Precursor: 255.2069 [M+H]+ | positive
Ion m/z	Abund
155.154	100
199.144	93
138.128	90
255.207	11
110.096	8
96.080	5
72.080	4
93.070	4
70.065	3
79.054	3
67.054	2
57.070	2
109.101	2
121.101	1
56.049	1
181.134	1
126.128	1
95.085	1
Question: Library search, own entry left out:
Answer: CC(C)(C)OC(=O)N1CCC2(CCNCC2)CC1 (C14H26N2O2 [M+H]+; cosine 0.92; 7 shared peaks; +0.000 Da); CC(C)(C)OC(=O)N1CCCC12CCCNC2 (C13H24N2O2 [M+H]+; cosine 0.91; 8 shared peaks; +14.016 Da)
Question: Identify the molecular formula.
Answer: C14H26N2O2
Question: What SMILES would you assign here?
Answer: C(C)(C)(C)OC(=O)N1CCCCC12CCCNC2
Question: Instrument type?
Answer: Orbitrap ID-X
Question: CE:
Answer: NCE 20/30/60 merged
